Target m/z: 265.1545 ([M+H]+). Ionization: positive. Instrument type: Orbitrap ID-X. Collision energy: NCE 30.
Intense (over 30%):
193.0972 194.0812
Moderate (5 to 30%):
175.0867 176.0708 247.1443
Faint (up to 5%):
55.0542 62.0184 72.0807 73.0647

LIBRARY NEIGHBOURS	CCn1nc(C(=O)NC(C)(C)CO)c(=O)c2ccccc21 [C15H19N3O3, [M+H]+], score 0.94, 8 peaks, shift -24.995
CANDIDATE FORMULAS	C12H22F2N2S (+0.2 ppm), C14H20N2O3 (-0.6 ppm), C9H21ClN6O (+2.6 ppm), C7H20N8OS (-3.2 ppm), C11H21FN2O4 (-5.0 ppm); 6 CHNOPSFCl formulas within 5 ppm
FORMULA	C14H20N2O3
PRECURSOR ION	C14H21N2O3+
FRAGMENTS	247.1443 C14H19N2O2+; 194.0812 C10H12NO3+; 193.0972 C10H13N2O2+; 176.0708 C10H10NO2+; 175.0867 C10H11N2O+
NAME	1-cyclopropyl-N-(1-hydroxy-2-methylpropan-2-yl)-6-methyl-4-oxo-1,4-dihydropyridine-3-carboxamide
SMILES	Cc1cc(=O)c(C(=O)NC(C)(C)CO)cn1C1CC1
